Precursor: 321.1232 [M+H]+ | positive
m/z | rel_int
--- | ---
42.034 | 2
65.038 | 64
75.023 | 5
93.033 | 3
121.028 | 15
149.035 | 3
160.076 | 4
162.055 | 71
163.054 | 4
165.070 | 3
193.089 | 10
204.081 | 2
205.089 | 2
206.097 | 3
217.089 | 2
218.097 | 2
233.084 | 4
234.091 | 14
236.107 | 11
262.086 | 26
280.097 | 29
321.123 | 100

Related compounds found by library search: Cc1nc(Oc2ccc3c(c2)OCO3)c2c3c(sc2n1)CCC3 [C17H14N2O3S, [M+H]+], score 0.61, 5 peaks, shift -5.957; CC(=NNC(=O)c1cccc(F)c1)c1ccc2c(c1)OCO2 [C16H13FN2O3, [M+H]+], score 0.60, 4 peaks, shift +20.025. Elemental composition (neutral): C19H16N2O3. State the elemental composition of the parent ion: C19H17N2O3+. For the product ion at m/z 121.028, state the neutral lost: C12H12N2O. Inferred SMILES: Cc1nc(=O)c(-c2ccccc2)c(C)n1-c1cccc(C(=O)O)c1. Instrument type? Orbitrap ID-X, MSn scans merged into one pseudo-MS2. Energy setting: NCE 20/40/45/60 merged.
